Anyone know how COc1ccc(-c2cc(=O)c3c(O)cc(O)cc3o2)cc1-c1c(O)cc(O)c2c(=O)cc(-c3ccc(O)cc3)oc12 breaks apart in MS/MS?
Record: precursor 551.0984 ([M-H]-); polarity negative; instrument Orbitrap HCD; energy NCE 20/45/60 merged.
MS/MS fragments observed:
mz,intensity,formula
551.0981,100,C31H19O10-
374.0423,75,
519.0722,63,C30H15O9-
401.0295,50,
151.0029,45,C7H3O4-
389.0660,42,
367.0600,38,
117.0339,33,C8H5O-
